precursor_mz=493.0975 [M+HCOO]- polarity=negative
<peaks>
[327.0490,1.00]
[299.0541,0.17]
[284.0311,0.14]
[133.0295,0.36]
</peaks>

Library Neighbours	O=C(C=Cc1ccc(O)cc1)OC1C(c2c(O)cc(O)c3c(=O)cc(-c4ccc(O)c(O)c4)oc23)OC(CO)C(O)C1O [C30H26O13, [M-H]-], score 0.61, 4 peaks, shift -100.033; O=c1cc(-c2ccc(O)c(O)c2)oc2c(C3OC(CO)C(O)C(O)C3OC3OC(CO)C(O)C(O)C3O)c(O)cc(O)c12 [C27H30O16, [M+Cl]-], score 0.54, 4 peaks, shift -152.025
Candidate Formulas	C24H10F2N8 (-0.8 ppm), C21H20O11 (-2.8 ppm), C18H29Cl2F2O2PS (+4.9 ppm), C13H20F3N4O8P (+4.9 ppm); 173 CHNOPSFCl formulas within 5 ppm
Formula	C21H20O11
Precursor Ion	C22H21O13-
Np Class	Shikimates and Phenylpropanoids > Flavonoids
Smiles	O=c1cc(-c2ccc(O)c(O)c2)oc2c(C3OC(CO)C(O)C(O)C3O)c(O)cc(O)c12
Name	Orientin
Reported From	Passiflora incarnata, Vitex polygama, among others
Instrument	Orbitrap ID-X, MSn scans merged into one pseudo-MS2
Collision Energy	stepped or merged NCE 20/30/40/60
